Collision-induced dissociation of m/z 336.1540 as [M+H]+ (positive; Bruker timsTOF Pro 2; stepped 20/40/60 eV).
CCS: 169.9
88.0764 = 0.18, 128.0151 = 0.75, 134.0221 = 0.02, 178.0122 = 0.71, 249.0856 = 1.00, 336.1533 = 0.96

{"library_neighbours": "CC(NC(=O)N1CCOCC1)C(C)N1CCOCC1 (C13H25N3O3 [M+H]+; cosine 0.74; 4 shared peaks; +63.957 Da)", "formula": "C14H20F3N3O3", "fragments": "249.0856 C10H12F3N2O2+, 178.0122 C6H3F3NO2+, 88.0764 C4H10NO+", "smiles": "Cc1noc(C(F)(F)F)c1C(=O)NCC(C)(C)N1CCOCC1"}
